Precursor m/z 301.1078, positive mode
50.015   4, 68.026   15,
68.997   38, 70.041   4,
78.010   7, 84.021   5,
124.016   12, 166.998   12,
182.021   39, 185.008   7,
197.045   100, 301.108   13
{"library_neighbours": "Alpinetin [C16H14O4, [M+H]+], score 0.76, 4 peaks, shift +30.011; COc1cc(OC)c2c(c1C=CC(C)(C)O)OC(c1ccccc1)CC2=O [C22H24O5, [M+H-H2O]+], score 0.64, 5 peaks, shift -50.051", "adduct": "[M+H]+", "candidate_formulas": "C10H13F5N4O (-1.4 ppm), C9H18ClFN4O4 (+1.5 ppm), C18H12N4O (-2.0 ppm), C17H16O5 (+2.5 ppm), C11H9FN10 (+3.2 ppm); 20 CHNOPSFCl formulas within 5 ppm", "formula": "C17H16O5", "precursor_ion": "C17H17O5+", "fragments": "197.045 C9H9O5+; 182.021 C8H6O5+; 124.016 C6H4O3+", "smiles": "COc1cc(O)c(O)c(OC)c1C(=O)C=Cc1ccccc1", "name": "(E)-1-(3,4-dihydroxy-2,6-dimethoxyphenyl)-3-phenylprop-2-en-1-one", "instrument": "Orbitrap ID-X, MSn scans merged into one pseudo-MS2", "collision_energy": "merged NCE 20/30/40/60"}
